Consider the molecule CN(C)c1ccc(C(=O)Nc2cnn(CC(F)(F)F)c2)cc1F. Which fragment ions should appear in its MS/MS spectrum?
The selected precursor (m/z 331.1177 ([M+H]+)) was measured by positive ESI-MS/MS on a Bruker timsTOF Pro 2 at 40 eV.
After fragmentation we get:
- 109.0452	2
- 123.0483	3
- 138.0716	14
- 152.0510	16
- 166.0667	100
